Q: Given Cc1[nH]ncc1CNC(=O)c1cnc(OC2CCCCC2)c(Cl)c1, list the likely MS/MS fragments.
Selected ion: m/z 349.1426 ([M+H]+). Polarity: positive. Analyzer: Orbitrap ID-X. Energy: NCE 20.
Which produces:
# STRONG (above 30% of base peak)
95.060 / 267.064
# MEDIUM (5-30%)
83.060 / 349.142
# WEAK (below 5%)
185.011
